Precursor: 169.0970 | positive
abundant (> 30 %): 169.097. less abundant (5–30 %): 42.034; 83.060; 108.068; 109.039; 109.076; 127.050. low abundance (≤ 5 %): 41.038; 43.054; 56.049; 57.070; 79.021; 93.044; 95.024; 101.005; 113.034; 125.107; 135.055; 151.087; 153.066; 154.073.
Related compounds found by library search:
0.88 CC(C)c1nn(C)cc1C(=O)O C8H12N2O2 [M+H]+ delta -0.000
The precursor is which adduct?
[M+H]+
So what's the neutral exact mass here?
168.0899
Which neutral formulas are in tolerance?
C8H12N2O2 (-0.9 ppm)
Q: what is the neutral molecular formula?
C8H12N2O2
State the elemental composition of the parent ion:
C8H13N2O2+
Peak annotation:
127.050 C5H7N2O2+, 109.039 C5H5N2O+, 83.060 C4H7N2+
Neutral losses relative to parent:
C3H6 (propene) to 127.050
Total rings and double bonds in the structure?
4
Report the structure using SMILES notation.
Cc1[nH]nc(C(C)C)c1C(=O)O
Instrument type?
Orbitrap ID-X
Energy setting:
NCE 20/45/60 merged
